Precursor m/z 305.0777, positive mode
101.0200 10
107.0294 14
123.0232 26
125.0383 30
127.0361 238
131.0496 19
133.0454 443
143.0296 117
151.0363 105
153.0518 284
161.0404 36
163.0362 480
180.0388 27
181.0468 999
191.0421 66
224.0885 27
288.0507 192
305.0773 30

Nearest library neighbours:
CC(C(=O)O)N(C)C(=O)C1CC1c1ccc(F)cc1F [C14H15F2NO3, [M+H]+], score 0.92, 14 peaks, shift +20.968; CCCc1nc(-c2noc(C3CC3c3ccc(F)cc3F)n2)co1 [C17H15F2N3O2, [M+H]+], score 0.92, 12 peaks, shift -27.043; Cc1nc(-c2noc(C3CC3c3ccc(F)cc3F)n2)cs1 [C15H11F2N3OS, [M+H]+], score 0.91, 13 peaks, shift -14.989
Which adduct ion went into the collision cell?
[M+H]+
Theoretical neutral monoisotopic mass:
304.0693
Which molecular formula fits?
C12H14F2N2O3S
Assigned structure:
O=C(NCCS(N)(=O)=O)C1CC1c1cccc(F)c1F
Structure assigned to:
2-(2,3-difluorophenyl)-N-(2-sulfamoylethyl)cyclopropane-1-carboxamide
Instrument:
Bruker timsTOF Pro 2
CE:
stepped 20/40/60 eV
CCS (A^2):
166.0
